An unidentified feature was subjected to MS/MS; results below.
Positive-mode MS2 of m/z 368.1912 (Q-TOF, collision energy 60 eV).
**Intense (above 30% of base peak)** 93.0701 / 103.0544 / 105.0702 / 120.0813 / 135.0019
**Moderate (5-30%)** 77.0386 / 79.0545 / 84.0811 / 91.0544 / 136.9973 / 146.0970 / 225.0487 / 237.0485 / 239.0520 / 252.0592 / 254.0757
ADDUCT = [M+H]+
FORMULA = C20H25N5S
SMILES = CCN1CCN(Cc2ccccc2CNc2ncnc3sccc23)CC1
